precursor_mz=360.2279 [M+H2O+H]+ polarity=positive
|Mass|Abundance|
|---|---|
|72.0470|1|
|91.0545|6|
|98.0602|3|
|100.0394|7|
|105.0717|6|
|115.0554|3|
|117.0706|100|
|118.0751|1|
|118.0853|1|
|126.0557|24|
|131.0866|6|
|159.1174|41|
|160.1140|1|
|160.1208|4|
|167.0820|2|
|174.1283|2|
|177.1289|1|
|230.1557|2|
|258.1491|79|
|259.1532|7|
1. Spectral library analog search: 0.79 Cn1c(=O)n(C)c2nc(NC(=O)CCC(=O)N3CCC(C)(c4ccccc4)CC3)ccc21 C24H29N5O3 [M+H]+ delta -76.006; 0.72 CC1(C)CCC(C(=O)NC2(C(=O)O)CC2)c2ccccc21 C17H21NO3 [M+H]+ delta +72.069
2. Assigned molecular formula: C20H27N3O2
3. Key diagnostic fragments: 91.0545 = benzyl/tropylium
4. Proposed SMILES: CC(C)c1nnc(CCC(=O)N2C(C)CC(c3ccccc3)C2C)o1
5. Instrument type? Bruker timsTOF Pro 2
6. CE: 40 eV
7. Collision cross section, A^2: 196.0
